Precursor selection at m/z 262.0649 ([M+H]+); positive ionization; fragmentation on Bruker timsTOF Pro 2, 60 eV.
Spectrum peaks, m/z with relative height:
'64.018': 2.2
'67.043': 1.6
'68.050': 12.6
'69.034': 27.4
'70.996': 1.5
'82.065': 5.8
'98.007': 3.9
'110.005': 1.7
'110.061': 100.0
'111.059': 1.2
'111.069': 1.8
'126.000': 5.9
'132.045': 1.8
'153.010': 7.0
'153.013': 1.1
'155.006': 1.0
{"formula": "C12H11N3O2S", "smiles": "Cc1nc(Cn2cnc3ccsc3c2=O)oc1C"}
